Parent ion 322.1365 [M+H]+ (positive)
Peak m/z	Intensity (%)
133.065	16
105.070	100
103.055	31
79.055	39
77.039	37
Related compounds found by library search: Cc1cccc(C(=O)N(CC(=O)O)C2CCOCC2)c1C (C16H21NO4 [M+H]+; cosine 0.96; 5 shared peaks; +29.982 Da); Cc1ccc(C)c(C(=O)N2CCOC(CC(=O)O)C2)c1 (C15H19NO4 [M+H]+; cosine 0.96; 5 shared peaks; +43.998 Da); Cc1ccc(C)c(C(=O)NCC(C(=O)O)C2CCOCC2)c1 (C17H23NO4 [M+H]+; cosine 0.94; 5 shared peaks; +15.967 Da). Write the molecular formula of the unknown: C16H17F2N3O2. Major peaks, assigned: 105.070 C8H9+; 103.055 C8H7+; 77.039 C6H5+. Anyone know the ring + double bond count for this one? 9. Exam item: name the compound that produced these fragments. N-{1-[5-(difluoromethyl)-1,2,4-oxadiazol-3-yl]cyclobutyl}-3,5-dimethylbenzamide. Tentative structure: Cc1cc(C)cc(C(=O)NC2(c3noc(C(F)F)n3)CCC2)c1. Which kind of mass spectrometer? Bruker timsTOF Pro 2. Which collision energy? 60 eV. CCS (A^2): 249.5.
